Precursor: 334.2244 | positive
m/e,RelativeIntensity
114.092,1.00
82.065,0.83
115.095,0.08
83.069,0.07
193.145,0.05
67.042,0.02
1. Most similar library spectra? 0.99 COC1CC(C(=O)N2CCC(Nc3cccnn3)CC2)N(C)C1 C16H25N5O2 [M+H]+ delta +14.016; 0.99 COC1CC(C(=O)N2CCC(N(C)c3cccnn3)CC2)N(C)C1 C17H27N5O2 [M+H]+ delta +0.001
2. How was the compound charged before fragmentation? [M+H]+
3. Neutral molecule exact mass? 333.2165
4. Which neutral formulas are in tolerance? C14H28FN5O3 (-1.5 ppm), C17H27N5O2 (+1.9 ppm), C16H31NO6 (+6.0 ppm), C12H25F2N9 (-8.9 ppm); 12 CHNOPSFCl formulas within 10 ppm
5. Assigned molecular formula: C17H27N5O2
6. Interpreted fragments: 193.145 C10H17N4+, 114.092 C6H12NO+, 82.065 C5H8N+
7. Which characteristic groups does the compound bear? amide; methoxy; tertiary amine; pyrrolidine
8. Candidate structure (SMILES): COC1CC(C(=O)N2CCCN(c3ccc(C)nn3)CC2)N(C)C1
9. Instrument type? Bruker timsTOF Pro 2
10. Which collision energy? 40 eV
11. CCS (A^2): 172.9
